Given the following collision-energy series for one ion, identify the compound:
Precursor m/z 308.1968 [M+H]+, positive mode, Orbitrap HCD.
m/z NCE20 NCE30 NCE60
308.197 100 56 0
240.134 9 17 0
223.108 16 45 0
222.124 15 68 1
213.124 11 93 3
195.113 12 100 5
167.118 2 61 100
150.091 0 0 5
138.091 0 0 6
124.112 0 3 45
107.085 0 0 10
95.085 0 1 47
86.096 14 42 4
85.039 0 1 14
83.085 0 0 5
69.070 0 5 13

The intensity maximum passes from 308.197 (C16H26N3O3+) at low energy to 167.118 (C9H15N2O+) at high energy.
FORMULA: C16H25N3O3
NAME: N-cyclopentyl-2-(6-methyl-2,4-dioxo-1,3-diazaspiro(4.5)decan-3-yl)acetamide
SMILES: CC1CCCCC12NC(=O)N(CC(=O)NC1CCCC1)C2=O
